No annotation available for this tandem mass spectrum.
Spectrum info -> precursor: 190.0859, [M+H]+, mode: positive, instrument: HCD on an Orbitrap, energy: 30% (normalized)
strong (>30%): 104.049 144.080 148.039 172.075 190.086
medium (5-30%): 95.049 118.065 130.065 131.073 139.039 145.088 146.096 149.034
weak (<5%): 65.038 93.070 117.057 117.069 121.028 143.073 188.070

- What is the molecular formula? C11H11NO2
- Which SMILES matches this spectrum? O=C(O)c1ccc(N2CC=CC2)cc1
